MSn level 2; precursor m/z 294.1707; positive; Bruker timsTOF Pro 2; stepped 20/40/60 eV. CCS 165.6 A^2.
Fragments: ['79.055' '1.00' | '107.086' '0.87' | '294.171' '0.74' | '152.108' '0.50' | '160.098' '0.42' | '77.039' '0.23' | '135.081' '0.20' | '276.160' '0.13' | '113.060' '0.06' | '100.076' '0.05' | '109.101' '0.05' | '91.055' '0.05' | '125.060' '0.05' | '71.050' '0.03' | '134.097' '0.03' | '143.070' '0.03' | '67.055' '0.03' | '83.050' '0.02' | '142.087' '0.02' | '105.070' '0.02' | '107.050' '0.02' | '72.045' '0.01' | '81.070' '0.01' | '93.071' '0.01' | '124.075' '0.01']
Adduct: [M+H]+
Formula: C16H23NO4
Smiles: O=C(O)CC1(NC(=O)C2CC3C=CC2CC3)CCOCC1
